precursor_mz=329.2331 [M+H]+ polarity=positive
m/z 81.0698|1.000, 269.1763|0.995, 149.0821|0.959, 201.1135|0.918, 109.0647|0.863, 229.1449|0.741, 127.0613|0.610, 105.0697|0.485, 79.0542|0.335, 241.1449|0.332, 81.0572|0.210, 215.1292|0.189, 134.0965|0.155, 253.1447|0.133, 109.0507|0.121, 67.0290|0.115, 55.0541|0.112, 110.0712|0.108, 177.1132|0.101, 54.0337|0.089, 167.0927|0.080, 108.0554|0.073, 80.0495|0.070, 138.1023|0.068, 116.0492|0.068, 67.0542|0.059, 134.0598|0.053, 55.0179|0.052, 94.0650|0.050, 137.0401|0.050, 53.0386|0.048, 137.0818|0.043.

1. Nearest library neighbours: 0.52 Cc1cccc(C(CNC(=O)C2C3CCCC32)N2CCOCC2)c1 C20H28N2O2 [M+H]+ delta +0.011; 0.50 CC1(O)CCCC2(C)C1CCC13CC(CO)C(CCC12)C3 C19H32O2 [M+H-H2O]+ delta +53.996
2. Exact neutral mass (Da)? 328.2263
3. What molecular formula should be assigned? C19H28N4O
4. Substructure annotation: methoxy, benzene ring, piperidine
5. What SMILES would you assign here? CCn1c(Cc2ccccc2C)nnc1N1CCCC(C)(OC)C1
6. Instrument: Orbitrap ID-X
7. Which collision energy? 60% (normalized)
